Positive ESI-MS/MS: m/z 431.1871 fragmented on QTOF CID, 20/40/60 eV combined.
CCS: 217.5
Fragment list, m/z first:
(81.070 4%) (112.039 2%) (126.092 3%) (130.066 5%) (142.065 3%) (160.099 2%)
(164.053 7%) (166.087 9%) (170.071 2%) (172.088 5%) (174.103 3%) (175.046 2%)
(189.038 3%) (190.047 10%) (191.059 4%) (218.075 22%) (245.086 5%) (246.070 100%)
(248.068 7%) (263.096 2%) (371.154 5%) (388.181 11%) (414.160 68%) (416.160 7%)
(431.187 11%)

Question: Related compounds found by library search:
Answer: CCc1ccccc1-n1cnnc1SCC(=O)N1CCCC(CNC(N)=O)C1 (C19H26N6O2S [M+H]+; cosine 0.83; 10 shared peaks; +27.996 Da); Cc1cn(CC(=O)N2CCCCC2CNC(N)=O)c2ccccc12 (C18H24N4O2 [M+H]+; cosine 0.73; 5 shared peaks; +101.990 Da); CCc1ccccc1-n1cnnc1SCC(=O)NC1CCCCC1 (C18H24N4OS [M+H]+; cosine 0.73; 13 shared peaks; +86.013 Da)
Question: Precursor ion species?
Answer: [M+H]+
Question: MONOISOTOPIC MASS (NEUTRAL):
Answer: 430.1787
Question: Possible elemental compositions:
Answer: C20H26N6O3S (+2.6 ppm), C27H26O5 (+4.2 ppm), C13H29F2N8O2PS (-9.7 ppm); 165 CHNOPSFCl formulas within 10 ppm
Question: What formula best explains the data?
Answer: C20H26N6O3S
Question: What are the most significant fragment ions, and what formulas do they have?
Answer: 414.160 C20H24N5O3S+, 388.181 C19H26N5O2S+, 246.070 C12H12N3OS+, 218.075 C11H12N3S+, 166.087 C9H12NO2+
Question: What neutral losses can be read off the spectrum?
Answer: H3N (ammonia) to 414.160; CHNO (isocyanic acid) to 388.181
Question: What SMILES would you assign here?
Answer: CCc1ccccc1-n1cnnc1SCC(=O)NC1CCC(C(=O)NC(N)=O)CC1
